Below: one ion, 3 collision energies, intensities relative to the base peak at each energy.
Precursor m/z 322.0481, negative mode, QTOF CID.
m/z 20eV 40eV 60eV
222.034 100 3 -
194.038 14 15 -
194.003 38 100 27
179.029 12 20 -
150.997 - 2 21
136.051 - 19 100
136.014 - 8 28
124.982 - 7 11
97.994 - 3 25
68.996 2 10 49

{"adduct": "[M-H]-", "formula": "C11H12F3N3O3S", "smiles": "O=C(Nc1nccs1)C1CCCN1C(=O)OCC(F)(F)F"}
